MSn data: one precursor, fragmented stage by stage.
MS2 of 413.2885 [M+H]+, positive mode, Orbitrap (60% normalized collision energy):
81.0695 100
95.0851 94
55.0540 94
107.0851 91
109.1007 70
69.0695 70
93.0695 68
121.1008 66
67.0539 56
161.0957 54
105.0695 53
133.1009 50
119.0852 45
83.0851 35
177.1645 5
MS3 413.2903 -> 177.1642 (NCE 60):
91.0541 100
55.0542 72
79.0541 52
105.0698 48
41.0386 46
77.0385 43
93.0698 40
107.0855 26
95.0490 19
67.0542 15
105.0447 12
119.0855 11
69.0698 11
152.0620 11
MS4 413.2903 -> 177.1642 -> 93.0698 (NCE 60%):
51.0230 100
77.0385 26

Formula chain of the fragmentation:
C23H41O6+ -(C10H20O6)-> C13H21+ -(C6H12)-> C7H9+
1. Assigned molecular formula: C23H40O6
2. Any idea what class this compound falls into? Diterpenoids
3. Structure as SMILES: CC(=CC(C)CC(CO)CC(C)CC(C)C(C)O)C=C(CC(C)C(=O)O)C(=O)O
